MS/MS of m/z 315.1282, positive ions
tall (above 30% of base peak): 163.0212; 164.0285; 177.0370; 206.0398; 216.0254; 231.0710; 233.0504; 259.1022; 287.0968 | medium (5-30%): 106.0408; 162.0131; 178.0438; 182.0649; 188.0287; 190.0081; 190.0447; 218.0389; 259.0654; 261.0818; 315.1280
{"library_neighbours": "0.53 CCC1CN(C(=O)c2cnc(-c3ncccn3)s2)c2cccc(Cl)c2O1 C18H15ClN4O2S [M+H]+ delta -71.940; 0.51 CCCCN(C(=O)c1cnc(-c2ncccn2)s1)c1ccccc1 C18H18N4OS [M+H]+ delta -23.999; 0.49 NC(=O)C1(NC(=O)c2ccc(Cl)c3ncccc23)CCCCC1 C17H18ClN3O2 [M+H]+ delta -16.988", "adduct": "[M+H]+", "candidate_formulas": "C12H21ClF2N2O3 (+0.1 ppm), C11H13F3N8 (-1.9 ppm), C16H18N4OS (+2.5 ppm), C10H20F2N4O3S (-4.8 ppm), C9H19FN4O7 (-9.1 ppm); 45 CHNOPSFCl formulas within 10 ppm", "formula": "C16H18N4OS", "groups": "amide, thiazole, pyrimidine", "smiles": "O=C(c1cnc(-c2ncccn2)s1)N(C1CCC1)C1CCC1", "instrument": "Bruker timsTOF Pro 2", "collision_energy": "40 eV", "ccs": "175.4"}
